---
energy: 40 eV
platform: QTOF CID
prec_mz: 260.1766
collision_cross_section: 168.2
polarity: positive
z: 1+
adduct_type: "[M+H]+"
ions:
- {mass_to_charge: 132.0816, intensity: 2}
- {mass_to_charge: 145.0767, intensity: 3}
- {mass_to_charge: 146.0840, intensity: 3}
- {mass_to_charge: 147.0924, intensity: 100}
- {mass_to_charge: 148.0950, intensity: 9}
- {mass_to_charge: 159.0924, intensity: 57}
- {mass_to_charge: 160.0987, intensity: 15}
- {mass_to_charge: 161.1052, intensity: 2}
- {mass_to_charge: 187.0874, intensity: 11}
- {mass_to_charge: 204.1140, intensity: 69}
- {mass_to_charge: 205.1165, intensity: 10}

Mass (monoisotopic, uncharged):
259.1685
Losses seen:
C4H8 (butene) to 204.1140
Which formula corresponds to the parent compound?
C15H21N3O
Structure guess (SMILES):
Cc1cc2ncn(CC(=O)NC(C)(C)C)c2cc1C
